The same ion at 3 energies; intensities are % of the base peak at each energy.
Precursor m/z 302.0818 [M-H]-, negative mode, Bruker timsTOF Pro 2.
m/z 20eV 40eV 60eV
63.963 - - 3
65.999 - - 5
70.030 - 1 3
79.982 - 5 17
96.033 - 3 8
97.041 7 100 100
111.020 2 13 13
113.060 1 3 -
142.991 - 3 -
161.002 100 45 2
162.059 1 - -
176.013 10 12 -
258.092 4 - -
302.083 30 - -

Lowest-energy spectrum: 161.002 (C4H5N2O3S-) on top. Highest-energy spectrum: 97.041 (C4H5N2O-) on top.
- Which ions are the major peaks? 176.013 C4H6N3O3S-; 161.002 C4H5N2O3S-; 97.041 C4H5N2O-; 79.982 H2NO2S-
- Proposed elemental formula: C11H17N3O5S
- Identify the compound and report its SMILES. CCC1(C(=O)O)CCCN1S(=O)(=O)c1c(N)noc1C
